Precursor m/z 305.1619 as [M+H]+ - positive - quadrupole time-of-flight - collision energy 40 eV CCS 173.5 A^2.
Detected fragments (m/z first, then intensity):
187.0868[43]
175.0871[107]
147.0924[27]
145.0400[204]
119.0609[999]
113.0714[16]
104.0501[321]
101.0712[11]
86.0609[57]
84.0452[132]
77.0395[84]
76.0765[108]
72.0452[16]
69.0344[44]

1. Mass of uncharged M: 304.1535
2. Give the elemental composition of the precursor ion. C15H21N4O3+
3. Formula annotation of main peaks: 145.0400 C8H5N2O+, 119.0609 C7H7N2+, 84.0452 C4H6NO+
4. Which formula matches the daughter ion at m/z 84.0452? C4H6NO+
5. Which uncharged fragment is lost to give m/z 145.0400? C7H16N2O2
6. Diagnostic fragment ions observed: 77.0395 = phenyl
7. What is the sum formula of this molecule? C15H20N4O3
8. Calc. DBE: 8
9. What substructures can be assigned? alcohol; urea; benzene ring
10. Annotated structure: CC(O)CNC(=O)NCC(C)c1nc(-c2ccccc2)no1
11. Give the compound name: 3-[(2R)-2-hydroxypropyl]-1-[2-(3-phenyl-1,2,4-oxadiazol-5-yl)propyl]urea
